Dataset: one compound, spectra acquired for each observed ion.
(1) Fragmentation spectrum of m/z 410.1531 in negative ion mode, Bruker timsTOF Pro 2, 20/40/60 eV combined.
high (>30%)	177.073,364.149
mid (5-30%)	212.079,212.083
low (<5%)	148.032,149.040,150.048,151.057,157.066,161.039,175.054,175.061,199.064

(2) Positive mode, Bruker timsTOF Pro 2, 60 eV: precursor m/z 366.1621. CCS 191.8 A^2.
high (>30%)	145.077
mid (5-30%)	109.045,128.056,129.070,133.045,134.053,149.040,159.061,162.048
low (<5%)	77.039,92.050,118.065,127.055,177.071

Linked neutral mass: 365.1549 from 410.1531 as [M+HCOO]-; 365.1548 from 366.1621 as [M+H]+
formula	C21H20FN3O2
fragments	from the [M+HCOO]- precursor, 364.149 C21H19FN3O2-, 212.083 C12H10N3O-, 199.064 C12H9NO2-, 177.073 C11H10FO-, 157.066 C11H9O-
smiles	Cn1c(CNC(=O)C2CC23CCOc2ccc(F)cc23)nc2ccccc21
